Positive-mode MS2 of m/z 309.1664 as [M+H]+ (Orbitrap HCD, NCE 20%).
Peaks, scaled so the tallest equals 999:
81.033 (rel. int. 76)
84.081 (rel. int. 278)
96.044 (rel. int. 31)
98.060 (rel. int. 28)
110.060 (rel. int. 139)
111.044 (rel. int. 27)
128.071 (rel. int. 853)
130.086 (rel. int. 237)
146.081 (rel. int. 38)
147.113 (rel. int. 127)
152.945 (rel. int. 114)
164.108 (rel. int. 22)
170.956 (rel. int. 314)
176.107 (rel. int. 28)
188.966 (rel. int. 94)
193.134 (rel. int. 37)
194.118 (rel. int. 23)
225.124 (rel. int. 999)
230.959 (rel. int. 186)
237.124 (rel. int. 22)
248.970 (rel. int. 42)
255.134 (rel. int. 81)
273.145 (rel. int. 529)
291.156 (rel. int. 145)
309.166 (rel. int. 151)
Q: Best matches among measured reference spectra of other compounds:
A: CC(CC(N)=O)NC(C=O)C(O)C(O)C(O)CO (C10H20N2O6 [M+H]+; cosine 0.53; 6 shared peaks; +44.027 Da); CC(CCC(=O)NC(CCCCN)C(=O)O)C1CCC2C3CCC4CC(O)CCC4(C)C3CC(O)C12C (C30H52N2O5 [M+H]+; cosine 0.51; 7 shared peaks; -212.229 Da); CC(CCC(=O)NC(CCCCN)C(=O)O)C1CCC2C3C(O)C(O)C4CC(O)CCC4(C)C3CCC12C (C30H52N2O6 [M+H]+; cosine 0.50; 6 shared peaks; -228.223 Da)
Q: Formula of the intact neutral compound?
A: C12H24N2O7
Q: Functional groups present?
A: carboxylic acid, ketone, alcohol, primary amine, secondary amine
Q: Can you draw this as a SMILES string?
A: NC(CCCCNCC(=O)C(O)C(O)C(O)CO)C(=O)O
Q: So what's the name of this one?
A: fructosyl-lysine
Q: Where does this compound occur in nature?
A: Escherichia coli
